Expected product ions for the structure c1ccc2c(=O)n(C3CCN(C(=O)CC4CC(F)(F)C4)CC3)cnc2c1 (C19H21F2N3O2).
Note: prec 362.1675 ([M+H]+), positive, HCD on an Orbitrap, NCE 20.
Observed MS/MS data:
84.081 28 C5H10N+
110.060 2 C6H8NO+
147.055 100 C8H7N2O+
196.113 22 C11H15FNO+
214.104 5 C11H14F2NO+
216.119 27 C11H16F2NO+
342.161 2 C19H21FN3O2+
362.167 37 C19H22F2N3O2+
